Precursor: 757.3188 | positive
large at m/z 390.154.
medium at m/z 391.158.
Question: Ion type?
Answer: [2M+Na]+
Question: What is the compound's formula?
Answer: C19H21N5O3
Question: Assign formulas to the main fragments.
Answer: 390.154 C19H21N5NaO3+
Question: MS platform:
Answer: Bruker timsTOF Pro 2
Question: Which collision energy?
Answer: 20 eV
Question: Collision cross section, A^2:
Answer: 272.2
